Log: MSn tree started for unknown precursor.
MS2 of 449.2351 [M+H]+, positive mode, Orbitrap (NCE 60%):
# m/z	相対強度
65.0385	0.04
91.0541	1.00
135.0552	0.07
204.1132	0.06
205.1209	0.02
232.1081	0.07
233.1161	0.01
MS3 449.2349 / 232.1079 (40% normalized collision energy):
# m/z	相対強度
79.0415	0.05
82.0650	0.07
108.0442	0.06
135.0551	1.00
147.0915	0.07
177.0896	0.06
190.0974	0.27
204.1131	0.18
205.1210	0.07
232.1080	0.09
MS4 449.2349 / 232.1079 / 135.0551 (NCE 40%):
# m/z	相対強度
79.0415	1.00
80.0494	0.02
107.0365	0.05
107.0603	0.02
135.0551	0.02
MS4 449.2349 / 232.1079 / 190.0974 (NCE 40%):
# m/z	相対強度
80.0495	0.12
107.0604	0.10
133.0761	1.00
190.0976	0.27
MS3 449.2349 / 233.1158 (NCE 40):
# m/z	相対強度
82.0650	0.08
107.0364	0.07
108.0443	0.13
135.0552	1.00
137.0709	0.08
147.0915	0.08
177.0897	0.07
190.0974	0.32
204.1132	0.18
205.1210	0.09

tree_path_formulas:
C26H30FN4O2+, minus C14H16FN gives C12H14N3O2+, minus C5H7NO gives C7H7N2O+
C26H30FN4O2+, minus C14H16FN gives C12H14N3O2+, minus C2H2O gives C10H12N3O+
C26H30FN4O2+, minus C14H15FN gives C12H15N3O2+
Deduce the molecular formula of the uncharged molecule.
C26H29FN4O2
Structure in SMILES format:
c1(=O)c2c(nc(C(C)C)n1CC(=O)NCc1ccc(F)cc1)CN(Cc1ccccc1)CC2
